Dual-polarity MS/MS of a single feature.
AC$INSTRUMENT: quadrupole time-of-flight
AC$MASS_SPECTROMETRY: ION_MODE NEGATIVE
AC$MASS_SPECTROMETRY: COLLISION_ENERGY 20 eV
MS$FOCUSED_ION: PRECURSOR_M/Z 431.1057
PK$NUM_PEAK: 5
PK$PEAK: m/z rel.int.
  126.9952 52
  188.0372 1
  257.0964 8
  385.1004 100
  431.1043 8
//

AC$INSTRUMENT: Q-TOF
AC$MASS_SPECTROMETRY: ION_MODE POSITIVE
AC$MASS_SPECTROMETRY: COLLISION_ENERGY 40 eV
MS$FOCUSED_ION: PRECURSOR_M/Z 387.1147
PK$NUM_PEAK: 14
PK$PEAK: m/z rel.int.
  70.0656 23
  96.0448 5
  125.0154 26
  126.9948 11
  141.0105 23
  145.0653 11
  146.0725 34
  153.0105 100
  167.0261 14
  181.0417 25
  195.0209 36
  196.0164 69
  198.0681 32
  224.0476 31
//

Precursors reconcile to 386.1075 from 431.1057 as [M+HCOO]-; 386.1074 from 387.1147 as [M+H]+.
{"formula": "C17H23ClN2O4S", "fragments": "from the [M+H]+ precursor, 224.0476 C11H11ClNO2+, 198.0681 C10H13ClNO+, 196.0164 C9H7ClNO2+, 195.0209 C10H8ClO2+, 153.0105 C8H6ClO+", "smiles": "CS(=O)(=O)CC1(CNC(=O)N2CCC(Oc3ccccc3Cl)C2)CC1", "name": "3-(2-chlorophenoxy)-N-{[1-(methanesulfonylmethyl)cyclopropyl]methyl}pyrrolidine-1-carboxamide"}
